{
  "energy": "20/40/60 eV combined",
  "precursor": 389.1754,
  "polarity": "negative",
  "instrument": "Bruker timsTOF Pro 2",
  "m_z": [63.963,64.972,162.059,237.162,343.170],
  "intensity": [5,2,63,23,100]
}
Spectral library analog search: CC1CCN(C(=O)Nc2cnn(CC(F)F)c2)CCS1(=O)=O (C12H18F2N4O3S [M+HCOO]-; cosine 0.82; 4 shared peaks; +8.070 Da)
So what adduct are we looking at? [M+HCOO]-
Which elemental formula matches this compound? C16H28N2O4S
Fragment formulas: 343.170 C16H27N2O4S-; 237.162 C13H21N2O2-; 162.059 C6H12NO2S-; 63.963 O2S-
Elucidated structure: CC1CN(C(=O)NC2CCOC3(CCCC3)C2)CC(C)S1(=O)=O
Known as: 2,6-dimethyl-N-{6-oxaspiro[4.5]decan-9-yl}-1,1-dioxo-1lambda6-thiomorpholine-4-carboxamide
